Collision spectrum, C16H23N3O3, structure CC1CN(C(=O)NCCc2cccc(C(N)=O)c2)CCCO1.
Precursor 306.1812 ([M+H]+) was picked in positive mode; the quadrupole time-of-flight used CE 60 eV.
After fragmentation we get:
70.0663/13, 72.0820/40, 77.0393/55, 79.0551/14, 84.0449/8
86.0604/36, 88.0780/10, 91.0552/55, 98.0975/89, 103.0551/100
105.0708/39, 112.0760/9, 116.1077/70, 117.0580/14, 118.0660/85
128.0507/10, 130.0645/11, 131.0502/28, 146.0610/19, 174.0549/27
